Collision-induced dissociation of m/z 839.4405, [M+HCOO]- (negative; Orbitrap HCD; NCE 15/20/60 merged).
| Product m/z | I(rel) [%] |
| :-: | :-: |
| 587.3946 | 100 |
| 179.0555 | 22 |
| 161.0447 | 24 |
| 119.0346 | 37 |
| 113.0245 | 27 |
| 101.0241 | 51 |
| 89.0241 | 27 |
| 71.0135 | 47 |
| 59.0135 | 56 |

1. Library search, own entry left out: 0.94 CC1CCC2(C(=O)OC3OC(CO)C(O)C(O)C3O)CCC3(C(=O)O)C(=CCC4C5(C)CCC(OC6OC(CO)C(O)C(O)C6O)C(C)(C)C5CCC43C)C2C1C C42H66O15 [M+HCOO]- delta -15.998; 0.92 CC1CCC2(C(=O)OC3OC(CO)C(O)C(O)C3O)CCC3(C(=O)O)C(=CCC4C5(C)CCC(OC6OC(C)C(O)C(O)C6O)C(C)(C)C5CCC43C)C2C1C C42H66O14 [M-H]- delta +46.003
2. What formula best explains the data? C42H66O14
3. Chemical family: Terpene glycosides
4. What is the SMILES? CC1OC(OC2CCC3(C)C(CCC4(C)C3CC=C3C5CC(C)(C)CCC5(C(=O)OC5OC(CO)C(O)C(O)C5O)CCC34C(=O)O)C2(C)C)C(O)C(O)C1O
5. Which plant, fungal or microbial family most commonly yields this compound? Rubiaceae
